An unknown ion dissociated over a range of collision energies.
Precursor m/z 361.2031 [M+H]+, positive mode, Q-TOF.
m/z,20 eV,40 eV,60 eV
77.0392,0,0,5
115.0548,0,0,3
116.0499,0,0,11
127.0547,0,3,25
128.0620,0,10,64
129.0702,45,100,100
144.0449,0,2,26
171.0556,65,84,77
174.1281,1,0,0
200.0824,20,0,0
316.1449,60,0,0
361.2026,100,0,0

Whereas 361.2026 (C22H25N4O+) is the most intense fragment under gentle conditions, 129.0702 (C10H9+) prevails under harsh ones.
Question: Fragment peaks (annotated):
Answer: 316.1449 C20H18N3O+, 200.0824 C11H10N3O+, 171.0556 C10H7N2O+, 129.0702 C10H9+, 128.0620 C10H8+, 127.0547 C10H7+
Question: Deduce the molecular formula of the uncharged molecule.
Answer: C22H24N4O
Question: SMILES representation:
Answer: CN(C)C1(CNC(=O)c2c[nH]nc2-c2ccccc2)Cc2ccccc2C1
